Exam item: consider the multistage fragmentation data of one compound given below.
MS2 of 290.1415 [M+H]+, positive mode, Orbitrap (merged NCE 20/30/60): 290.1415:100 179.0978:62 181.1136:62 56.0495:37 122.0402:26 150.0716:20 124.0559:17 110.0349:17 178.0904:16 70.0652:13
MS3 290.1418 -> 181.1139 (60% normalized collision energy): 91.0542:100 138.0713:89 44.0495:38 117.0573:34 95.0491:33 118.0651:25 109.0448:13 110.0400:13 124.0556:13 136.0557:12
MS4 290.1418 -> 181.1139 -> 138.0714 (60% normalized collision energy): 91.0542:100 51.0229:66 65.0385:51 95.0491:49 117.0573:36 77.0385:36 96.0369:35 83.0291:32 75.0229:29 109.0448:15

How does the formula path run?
C14H17FN5O+ -(C4H3N3O)-> C10H14FN2+ -(C2H5N)-> C8H9FN+
{"formula": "C14H16FN5O", "smiles": "O=C(Cn1cncn1)N1CCN(c2ccccc2F)CC1"}
